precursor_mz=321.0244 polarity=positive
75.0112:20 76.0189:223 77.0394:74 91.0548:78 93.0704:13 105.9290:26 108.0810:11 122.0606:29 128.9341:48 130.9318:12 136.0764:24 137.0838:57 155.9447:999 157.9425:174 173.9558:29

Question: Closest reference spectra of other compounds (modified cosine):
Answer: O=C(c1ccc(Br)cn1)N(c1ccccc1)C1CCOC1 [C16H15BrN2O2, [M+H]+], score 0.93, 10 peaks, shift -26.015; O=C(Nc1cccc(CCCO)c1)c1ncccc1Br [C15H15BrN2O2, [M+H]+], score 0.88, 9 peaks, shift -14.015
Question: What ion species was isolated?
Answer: [M+H]+
Question: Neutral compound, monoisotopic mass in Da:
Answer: 320.0160
Question: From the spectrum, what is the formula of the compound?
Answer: C14H13BrN2O2
Question: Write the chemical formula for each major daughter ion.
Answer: 155.9447 C5H3BrN+, 137.0838 C8H11NO+, 91.0548 C7H7+, 77.0394 C6H5+, 76.0189 C5H2N+
Question: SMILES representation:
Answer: N(C(=O)c1ncccc1Br)c1cc(C)c(O)c(C)c1
Question: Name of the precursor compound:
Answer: 3-bromo-N-(4-hydroxy-3,5-dimethylphenyl)pyridine-2-carboxamide
Question: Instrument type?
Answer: Bruker timsTOF Pro 2
Question: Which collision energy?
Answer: 60 eV
Question: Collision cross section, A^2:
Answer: 164.8
